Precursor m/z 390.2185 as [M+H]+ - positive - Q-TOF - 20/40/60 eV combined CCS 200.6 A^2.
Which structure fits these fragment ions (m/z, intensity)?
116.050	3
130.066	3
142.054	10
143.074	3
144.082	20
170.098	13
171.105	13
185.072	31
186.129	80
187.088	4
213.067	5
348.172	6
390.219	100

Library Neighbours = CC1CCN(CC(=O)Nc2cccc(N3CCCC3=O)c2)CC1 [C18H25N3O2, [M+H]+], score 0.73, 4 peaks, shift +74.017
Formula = C24H27N3O2
Fragments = 186.129 C13H16N+, 185.072 C11H9N2O+, 171.105 C12H13N+, 170.098 C12H12N+, 144.082 C10H10N+
Smiles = Cc1cc(=O)c(C(=O)Nc2c(C(C)C)cccc2C(C)C)nn1-c1ccccc1
